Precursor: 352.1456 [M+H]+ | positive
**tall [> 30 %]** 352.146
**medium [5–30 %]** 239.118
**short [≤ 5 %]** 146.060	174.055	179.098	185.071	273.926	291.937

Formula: C20H18FN3O2
Precursor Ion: C20H19FN3O2+
Rdbe: 13
Smiles: O=C(c1ccc2ccccc2n1)N1CCC(COc2ccc(F)cn2)C1
Instrument: Orbitrap ID-X
Collision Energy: 20% (normalized)
